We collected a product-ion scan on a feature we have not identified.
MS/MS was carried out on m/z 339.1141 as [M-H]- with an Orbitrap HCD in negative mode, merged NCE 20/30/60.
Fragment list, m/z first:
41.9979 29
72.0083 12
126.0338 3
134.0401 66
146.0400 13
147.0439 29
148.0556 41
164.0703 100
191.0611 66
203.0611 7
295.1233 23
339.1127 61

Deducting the [M-H]- adduct from the precursor gives 339.1141 + 1.0073 = 340.1214 Da.
Tolerance 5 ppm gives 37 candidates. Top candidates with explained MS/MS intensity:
C13H18FN6O2P +0.3 ppm, 94%
C9H15F3N8O3 -1.6 ppm, 90%
C12H14F2N8O2 +1.8 ppm, 94%
C19H17FN2O3 -2.8 ppm, 100%
Fragments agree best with C19H17FN2O3, which has 12 rings plus double bonds and a -2.8 ppm error.
The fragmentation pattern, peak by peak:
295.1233 C18H16FN2O-, loss of carbon dioxide (CO2)
164.0703 C9H10NO2-, loss of C10H6FNO
148.0556 C9H7FN-, loss of C10H9NO3
147.0439 C9H7O2-, loss of C10H9FN2O
146.0400 C9H5FN-, loss of C10H11NO3
134.0401 C8H5FN-, loss of C11H11NO3
41.9979 CNO-, loss of C18H16FNO2; cyanate
Candidate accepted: O=C(Cn1ccc2ccc(F)cc21)NC(Cc1ccccc1)C(=O)O, C19H17FN2O3.
Alternative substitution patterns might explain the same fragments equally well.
